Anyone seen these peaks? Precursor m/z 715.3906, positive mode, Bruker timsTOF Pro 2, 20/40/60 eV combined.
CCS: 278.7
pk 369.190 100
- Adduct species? [2M+Na]+
- Identify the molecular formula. C18H26N4O3
- Fragment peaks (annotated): 369.190 C18H26N4NaO3+
